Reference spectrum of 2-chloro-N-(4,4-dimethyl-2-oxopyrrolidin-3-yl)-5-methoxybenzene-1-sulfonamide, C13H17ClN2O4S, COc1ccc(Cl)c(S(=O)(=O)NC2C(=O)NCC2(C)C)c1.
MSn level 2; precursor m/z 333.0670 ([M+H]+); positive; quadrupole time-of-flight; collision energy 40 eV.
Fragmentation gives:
77.040 = 25.6 C6H5+ | 97.011 = 5.2 | 99.000 = 3.7 C5H4Cl+ | 111.000 = 33.8 | 111.092 = 6.7 C6H11N2+ | 113.016 = 7.8 | 114.995 = 2.7 | 125.987 = 49.1 |
130.973 = 3.9 C5H4ClS+ | 132.988 = 7.7 C5H6ClS+ | 141.011 = 62.6 C7H6ClO+ | 142.990 = 2.6 | 157.006 = 3.8 | 160.983 = 14.4 C6H6ClOS+ | 169.017 = 2.9 | 188.978 = 100.0 C7H6ClO2S+
